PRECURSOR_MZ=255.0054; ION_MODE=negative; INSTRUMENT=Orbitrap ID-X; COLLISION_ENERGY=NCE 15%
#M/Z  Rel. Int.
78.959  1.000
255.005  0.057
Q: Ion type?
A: [M-H]-
Q: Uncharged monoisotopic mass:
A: 256.0137
Q: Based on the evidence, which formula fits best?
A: C10H9O6P
Q: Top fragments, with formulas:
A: 78.959 O3P-
Q: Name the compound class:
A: Phenylpropanoids and polyketides / Coumarins and derivatives
Q: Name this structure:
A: 4-Methylumbelliferyl phosphate
Q: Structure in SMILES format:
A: Cc1cc(=O)oc2cc(OP(=O)(O)O)ccc12
